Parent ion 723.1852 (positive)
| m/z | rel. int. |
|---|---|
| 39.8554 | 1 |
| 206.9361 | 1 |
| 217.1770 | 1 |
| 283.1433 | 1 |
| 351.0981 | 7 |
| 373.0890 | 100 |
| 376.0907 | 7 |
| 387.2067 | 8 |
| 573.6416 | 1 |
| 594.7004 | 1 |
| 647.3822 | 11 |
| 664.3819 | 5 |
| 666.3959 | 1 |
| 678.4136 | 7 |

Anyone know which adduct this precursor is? [2M+Na]+. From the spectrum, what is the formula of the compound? C16H13F3N4O2. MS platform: Bruker timsTOF Pro 2. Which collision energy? 20 eV. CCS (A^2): 271.0.
